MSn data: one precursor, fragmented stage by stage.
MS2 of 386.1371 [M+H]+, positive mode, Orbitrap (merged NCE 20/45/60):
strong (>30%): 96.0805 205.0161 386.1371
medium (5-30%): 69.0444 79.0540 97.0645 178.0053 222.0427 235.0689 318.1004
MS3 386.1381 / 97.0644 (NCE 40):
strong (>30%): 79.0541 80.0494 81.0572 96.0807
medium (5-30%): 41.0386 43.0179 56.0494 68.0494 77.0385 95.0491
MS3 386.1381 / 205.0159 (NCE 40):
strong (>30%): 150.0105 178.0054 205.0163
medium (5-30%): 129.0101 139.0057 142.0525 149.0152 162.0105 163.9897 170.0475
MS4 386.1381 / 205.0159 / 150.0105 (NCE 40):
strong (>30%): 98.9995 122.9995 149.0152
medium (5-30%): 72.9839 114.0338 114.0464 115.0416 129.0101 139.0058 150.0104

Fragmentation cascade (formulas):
C19H21ClN5O2+, minus C13H12ClN5O gives C6H9O+
C19H21ClN5O2+, minus C9H15N3O gives C10H6ClN2O+, minus C2HNO gives C8H5ClN+
{"formula": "C19H20ClN5O2", "smiles": "c1cn(CC2CC(O)C(NC(=O)c3cn[nH]c3-c3ccc(Cl)cc3)C2)cn1"}
